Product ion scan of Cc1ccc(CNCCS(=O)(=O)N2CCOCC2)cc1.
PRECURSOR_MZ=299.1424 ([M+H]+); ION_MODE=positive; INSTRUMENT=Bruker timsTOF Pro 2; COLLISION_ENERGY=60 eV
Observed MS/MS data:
30-100%: 105.0702 [C8H9+]
5-30%: 103.0549 [C8H7+]; 79.0549 [C6H7+]; 77.0392 [C6H5+]
CCS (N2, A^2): 172.3
